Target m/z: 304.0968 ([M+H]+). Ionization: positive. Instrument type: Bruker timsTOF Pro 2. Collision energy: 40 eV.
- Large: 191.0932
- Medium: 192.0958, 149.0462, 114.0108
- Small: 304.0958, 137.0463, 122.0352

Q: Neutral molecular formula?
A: C14H14ClN5O
Q: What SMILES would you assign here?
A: O=C(Nc1cncnc1N1CCCC1)c1cc(Cl)ccn1
